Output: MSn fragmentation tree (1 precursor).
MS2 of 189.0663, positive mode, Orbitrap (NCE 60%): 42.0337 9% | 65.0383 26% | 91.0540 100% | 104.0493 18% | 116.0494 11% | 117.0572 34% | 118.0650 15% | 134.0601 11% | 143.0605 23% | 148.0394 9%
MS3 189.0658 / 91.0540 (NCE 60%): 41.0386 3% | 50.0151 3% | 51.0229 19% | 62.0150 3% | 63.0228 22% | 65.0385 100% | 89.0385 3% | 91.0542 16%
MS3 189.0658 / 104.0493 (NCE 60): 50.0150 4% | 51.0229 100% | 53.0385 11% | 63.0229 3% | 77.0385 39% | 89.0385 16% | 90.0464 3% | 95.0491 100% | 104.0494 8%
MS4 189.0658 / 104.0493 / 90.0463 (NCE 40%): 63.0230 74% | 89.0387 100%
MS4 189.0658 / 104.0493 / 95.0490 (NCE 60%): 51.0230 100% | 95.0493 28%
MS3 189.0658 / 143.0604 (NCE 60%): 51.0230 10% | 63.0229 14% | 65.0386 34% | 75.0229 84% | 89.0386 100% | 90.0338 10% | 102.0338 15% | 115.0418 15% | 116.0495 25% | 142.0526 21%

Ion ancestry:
C10H9N2O2+, minus CH2O2 gives C9H7N2+
- What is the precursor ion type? [M+H]+
- What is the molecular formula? C10H8N2O2
- Identify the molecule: 3-(1H-imidazol-1-yl)benzoic acid
- Elucidated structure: O=C(O)c1cccc(-n2ccnc2)c1
